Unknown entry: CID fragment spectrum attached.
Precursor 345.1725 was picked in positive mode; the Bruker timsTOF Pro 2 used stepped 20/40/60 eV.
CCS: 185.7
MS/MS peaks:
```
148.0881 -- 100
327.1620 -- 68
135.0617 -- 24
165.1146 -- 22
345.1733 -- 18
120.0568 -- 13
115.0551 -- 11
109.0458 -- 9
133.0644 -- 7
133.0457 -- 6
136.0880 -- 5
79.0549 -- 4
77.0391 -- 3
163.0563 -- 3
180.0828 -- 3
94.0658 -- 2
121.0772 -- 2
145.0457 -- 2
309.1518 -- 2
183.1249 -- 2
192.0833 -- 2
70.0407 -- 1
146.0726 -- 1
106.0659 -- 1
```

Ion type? [M+H]+
Best-fit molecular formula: C18H21FN4O2
Canonical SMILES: O=C(CC=Cc1ccccc1F)NCC1CC(c2nnc[nH]2)CC1O
Title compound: 4-(2-fluorophenyl)-N-{[(1S,2S,4R)-2-hydroxy-4-(4H-1,2,4-triazol-3-yl)cyclopentyl]methyl}but-3-enamide
